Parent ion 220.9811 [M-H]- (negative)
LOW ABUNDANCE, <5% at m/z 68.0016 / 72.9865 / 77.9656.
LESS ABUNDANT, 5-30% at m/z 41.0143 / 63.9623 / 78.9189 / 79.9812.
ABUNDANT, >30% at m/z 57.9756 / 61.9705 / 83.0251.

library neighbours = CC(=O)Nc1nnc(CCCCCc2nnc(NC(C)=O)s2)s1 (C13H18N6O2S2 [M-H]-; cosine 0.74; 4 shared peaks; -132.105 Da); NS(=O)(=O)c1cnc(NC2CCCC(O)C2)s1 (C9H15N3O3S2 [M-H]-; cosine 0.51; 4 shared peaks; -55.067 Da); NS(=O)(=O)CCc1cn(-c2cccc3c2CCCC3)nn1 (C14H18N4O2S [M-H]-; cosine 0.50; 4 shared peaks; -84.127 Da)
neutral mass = 221.9881
formula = C4H6N4O3S2
precursor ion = C4H5N4O3S2-
smiles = CC(=O)Nc1nnc(S(N)(=O)=O)s1
name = acetazolamide
instrument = Orbitrap ID-X
collision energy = NCE 60
